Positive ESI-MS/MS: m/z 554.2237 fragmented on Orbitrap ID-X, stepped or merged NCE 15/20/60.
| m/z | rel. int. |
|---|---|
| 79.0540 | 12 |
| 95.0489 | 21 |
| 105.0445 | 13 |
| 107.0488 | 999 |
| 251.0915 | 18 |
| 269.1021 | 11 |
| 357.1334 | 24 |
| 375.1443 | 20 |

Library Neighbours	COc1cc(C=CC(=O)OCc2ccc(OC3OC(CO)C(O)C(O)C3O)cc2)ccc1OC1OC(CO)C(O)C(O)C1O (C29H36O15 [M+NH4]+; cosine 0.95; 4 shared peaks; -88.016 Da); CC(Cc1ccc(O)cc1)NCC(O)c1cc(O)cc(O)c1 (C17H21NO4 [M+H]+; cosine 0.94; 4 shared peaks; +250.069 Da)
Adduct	[M+NH4]+
Neutral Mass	536.1894
Candidate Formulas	C26H32O12 (+0.9 ppm), C16H29F4N8O6P (+2.8 ppm), C25H27F3N4O6 (+3.0 ppm), C30H30ClFN2O4 (+3.8 ppm), C23H35F2N2O6PS (-4.2 ppm); 248 CHNOPSFCl formulas within 5 ppm
Formula	C26H32O12
Class	Organooxygen compounds / Carbohydrates and carbohydrate conjugates
Smiles	CC(=O)OC(C)C(O)(Cc1ccc(O)cc1)C(=O)OCc1ccc(OC2OC(CO)C(O)C(O)C2O)cc1
